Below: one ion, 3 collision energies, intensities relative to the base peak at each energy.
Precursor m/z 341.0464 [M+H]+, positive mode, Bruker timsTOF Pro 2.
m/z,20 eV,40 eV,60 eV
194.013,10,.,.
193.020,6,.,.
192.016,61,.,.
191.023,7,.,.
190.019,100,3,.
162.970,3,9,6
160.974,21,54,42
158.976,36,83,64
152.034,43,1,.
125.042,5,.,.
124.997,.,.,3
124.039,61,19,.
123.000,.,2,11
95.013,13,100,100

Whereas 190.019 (C8H10Cl2N+) is the most intense fragment under gentle conditions, 95.013 (C5H3O2+) prevails under harsh ones.
- Formula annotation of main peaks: 190.019 C8H10Cl2N+; 158.976 C7H5Cl2+; 152.034 C7H6NO3+; 124.039 C6H6NO2+; 123.000 C7H4Cl+; 95.013 C5H3O2+
- What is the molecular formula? C15H14Cl2N2O3
- SMILES: CN(Cc1ccc(Cl)cc1Cl)C(=O)CNC(=O)c1ccco1
